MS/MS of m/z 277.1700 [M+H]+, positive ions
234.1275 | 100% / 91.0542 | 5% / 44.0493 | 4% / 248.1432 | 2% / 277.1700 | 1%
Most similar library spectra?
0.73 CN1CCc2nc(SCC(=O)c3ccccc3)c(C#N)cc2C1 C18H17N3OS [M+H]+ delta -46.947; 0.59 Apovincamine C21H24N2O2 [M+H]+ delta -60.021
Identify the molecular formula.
C19H20N2
Assign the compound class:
N-alkylindoles
Which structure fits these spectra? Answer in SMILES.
CN1CCc2c(c3ccccc3n2Cc2ccccc2)C1
What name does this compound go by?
Mebhydrolin
MS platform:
Orbitrap ID-X
CE:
NCE 20
